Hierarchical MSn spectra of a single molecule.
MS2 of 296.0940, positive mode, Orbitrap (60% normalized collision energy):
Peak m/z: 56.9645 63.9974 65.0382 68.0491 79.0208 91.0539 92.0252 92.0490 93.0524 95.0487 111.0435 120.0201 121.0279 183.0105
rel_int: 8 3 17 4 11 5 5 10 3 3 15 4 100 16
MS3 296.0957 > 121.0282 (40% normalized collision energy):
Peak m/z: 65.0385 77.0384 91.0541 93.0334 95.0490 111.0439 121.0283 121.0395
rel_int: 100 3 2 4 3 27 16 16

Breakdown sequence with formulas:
C14H18NO4S+ -(C7H13NO2S)-> C7H5O2+
1. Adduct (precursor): [M+H]+
2. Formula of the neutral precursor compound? C14H17NO4S
3. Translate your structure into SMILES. CS(=O)(=O)c1ccc(C(=O)N2CCOCC23CC3)cc1
